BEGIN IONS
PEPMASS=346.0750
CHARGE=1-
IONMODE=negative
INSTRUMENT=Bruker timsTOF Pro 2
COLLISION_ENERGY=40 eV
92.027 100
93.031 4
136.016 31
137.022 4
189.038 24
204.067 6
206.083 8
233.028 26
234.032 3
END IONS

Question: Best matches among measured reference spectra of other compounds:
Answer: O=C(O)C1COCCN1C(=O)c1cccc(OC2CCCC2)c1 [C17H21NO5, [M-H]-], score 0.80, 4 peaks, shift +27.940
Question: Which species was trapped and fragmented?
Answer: [M-H]-
Question: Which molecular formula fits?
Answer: C17H17NO5S
Question: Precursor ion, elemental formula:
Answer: C17H16NO5S-
Question: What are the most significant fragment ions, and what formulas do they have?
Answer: 206.083 C11H12NO3-; 204.067 C11H10NO3-; 189.038 C11H9OS-; 92.027 C6H4O-
Question: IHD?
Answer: 10
Question: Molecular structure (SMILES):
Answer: O=C(O)C1COCCN1C(=O)c1cccc(OCc2cccs2)c1
